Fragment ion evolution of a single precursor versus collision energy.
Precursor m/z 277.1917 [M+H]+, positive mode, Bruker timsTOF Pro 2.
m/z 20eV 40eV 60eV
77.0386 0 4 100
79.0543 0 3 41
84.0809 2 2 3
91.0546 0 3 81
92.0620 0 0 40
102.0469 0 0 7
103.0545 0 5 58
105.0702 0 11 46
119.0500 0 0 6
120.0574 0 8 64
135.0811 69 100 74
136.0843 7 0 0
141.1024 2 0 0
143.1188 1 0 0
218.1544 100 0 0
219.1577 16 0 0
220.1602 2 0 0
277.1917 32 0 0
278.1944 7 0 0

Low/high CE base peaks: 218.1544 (C14H20NO+) / 77.0386 (C6H5+).
fragments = 218.1544 C14H20NO+, 135.0811 C9H11O+, 120.0574 C8H8O+, 105.0702 C8H9+, 103.0545 C8H7+, 92.0620 C7H8+, 91.0546 C7H7+, 79.0543 C6H7+
formula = C16H24N2O2
smiles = COc1cc(CN2CCCCC2CC(N)=O)ccc1C
